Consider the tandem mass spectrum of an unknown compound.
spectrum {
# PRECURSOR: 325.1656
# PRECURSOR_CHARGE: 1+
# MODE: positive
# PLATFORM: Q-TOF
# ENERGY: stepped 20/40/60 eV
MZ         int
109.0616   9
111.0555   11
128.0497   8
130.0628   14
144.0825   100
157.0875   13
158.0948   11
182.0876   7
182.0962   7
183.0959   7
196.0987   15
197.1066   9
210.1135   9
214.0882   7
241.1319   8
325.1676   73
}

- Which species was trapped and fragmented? [M+H]+
- Molecular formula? C18H20N4O2
- What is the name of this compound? (3R,5R)-5-(3-methyl-1,2,4-oxadiazol-5-yl)-1-[(2-methylquinolin-4-yl)methyl]pyrrolidin-3-ol
- Annotated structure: Cc1cc(CN2CC(O)CC2c2nc(C)no2)c2ccccc2n1
